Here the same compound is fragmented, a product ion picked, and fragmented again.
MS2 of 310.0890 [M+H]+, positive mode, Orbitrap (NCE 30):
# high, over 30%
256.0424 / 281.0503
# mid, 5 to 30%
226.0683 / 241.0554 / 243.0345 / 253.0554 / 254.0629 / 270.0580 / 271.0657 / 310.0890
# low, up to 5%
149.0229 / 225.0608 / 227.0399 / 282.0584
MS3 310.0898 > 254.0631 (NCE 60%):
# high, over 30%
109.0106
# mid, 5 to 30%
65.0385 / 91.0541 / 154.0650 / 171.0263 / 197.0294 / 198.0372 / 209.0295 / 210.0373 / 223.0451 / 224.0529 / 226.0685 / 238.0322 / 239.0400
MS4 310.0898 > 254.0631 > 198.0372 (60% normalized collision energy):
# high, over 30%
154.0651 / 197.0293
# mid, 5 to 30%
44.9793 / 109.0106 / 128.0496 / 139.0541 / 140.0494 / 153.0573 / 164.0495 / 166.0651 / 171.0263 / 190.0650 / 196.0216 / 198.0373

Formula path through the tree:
C18H16NO2S+ -(C3H4O)-> C15H12NOS+ -(C3H4O)-> C12H8NS+
formula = C18H15NO2S
smiles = C#CCOc1ccc(-c2nc3ccccc3s2)cc1OCC
name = 2-[3-ethoxy-4-(2-propynyloxy)phenyl]-1,3-benzothiazole
